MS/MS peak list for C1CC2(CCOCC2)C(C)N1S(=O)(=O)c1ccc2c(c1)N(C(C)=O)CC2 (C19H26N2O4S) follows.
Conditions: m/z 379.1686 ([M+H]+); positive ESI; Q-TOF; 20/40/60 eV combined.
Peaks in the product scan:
strong (>30%): 160.077 [C10H10NO+] 118.066 [C8H8N+] 253.065 379.169 [C19H27N2O4S+]
medium (5-30%): 224.038 [C10H10NO3S+] 241.065 95.086 [C7H11+] 93.070 [C7H9+] 91.055 [C7H7+] 121.102 [C9H13+]
weak (<5%): 109.102 [C8H13+] 117.058 [C8H7N+] 139.112 [C9H15O+] 79.055 [C6H7+] 77.039 [C6H5+] 255.062
